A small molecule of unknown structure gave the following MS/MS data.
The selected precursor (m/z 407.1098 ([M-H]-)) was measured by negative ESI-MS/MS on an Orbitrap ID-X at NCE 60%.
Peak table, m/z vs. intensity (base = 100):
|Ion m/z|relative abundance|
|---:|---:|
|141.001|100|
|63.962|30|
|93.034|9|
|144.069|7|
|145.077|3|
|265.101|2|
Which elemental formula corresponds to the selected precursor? C19H23N2O4S2-
What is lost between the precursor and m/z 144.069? C10H15O4S2
What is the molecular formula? C19H24N2O4S2
Identify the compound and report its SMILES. CC(C)CS(=O)(=O)Nc1ccc2c(c1)CCCN2S(=O)(=O)c1ccccc1
